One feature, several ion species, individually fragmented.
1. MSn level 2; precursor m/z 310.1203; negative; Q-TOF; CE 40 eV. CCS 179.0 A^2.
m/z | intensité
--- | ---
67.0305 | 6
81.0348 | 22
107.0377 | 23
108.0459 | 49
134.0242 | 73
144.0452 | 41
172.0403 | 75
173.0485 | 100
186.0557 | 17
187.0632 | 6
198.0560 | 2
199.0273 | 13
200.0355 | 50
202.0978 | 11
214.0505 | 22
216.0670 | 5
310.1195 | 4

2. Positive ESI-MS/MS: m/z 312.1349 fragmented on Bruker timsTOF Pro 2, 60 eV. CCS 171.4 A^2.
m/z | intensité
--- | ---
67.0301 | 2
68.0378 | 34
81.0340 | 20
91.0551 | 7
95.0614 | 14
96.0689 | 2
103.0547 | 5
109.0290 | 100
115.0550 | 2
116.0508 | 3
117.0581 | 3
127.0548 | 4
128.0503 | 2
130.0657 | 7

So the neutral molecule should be 311.1276 from 310.1203 as [M-H]-; 311.1276 from 312.1349 as [M+H]+.
Formula	C17H17N3O3
Fragments	from the [M+H]+ precursor, 130.0657 C9H8N+; 109.0290 C6H5O2+; 95.0614 C5H7N2+; 81.0340 C5H5O+; 68.0378 C3H4N2+
Smiles	Cc1cc(C(=O)Nc2cccc(OCCn3ccnc3)c2)co1
